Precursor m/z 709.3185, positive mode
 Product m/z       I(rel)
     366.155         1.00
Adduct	[2M+Na]+
Formula	C17H21N5O3
Precursor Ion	C34H42N10NaO6+
Instrument	Bruker timsTOF Pro 2
Collision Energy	40 eV
Ccs	266.7
